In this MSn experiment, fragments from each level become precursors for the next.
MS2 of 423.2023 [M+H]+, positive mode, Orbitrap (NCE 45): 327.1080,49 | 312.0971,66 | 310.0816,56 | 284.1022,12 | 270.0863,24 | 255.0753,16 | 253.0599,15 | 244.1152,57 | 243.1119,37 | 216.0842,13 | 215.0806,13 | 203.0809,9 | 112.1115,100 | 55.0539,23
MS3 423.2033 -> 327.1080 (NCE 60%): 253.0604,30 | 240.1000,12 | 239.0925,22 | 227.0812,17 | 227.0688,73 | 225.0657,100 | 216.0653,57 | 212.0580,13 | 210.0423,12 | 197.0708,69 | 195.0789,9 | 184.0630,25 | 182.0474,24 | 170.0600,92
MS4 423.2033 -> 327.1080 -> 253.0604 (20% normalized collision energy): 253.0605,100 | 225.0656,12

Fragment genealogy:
C23H27N4O4+ -(C7H12)-> C16H15N4O4+ -(C2H6N2O)-> C14H9N2O3+
Assigned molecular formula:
C23H26N4O4
What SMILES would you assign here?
COc1ccc(-n2c(=O)n(C)c(=O)c3cc(C(=O)NC4CCCCCC4)cnc32)cc1
Record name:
N-CYCLOHEPTYL-1-(4-METHOXYPHENYL)-3-METHYL-2,4-DIOXO-1H,2H,3H,4H-PYRIDO[2,3-D]PYRIMIDINE-6-CARBOXAMIDE
